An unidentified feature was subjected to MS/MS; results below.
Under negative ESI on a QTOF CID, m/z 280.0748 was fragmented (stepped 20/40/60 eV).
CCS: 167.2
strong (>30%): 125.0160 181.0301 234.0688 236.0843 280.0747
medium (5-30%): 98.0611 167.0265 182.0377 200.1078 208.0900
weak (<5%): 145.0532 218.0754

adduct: [M-H]-
fragments: 236.0843 C13H15ClNO-, 234.0688 C13H13ClNO-, 208.0900 C12H15ClN-, 200.1078 C13H14NO-, 125.0160 C7H6Cl-
formula: C14H16ClNO3
rdbe: 7
smiles: Cc1c(Cl)cccc1C(=O)N(CC(=O)O)CC1CC1
